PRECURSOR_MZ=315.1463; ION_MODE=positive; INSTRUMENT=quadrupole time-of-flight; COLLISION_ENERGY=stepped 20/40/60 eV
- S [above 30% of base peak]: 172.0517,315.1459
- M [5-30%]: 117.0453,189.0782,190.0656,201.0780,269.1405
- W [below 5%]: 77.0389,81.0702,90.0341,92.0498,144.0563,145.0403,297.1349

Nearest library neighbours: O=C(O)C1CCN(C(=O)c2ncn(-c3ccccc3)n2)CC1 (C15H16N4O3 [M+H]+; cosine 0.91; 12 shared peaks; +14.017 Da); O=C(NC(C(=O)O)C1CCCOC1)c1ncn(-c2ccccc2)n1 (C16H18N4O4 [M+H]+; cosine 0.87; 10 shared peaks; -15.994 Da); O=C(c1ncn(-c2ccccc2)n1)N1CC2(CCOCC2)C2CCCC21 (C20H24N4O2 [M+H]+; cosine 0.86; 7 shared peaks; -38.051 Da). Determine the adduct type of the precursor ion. [M+H]+. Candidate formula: C16H18N4O3. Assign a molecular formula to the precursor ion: C16H19N4O3+. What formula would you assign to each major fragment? 269.1405 C15H17N4O+; 201.0780 C10H9N4O+; 189.0782 C9H9N4O+; 172.0517 C9H6N3O+; 77.0389 C6H5+. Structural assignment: C1CN(C(=O)c2ncn(-c3ccccc3)n2)CCC1(C)C(=O)O. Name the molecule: 4-methyl-1-(1-phenyl-1H-1,2,4-triazole-3-carbonyl)piperidine-4-carboxylic acid.
